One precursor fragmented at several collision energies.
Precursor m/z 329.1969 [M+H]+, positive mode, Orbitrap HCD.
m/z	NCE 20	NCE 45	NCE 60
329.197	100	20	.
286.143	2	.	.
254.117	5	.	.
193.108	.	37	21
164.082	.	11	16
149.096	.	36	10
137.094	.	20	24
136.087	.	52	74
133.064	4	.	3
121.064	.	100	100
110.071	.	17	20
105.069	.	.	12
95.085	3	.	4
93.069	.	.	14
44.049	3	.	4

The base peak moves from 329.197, C18H25N4O2+, at the lowest energy to 121.064, C8H9O+, at the highest.
formula: C18H24N4O2
smiles: CCOc1ccccc1CCNC(=O)C1CCc2nc(C)nn2C1
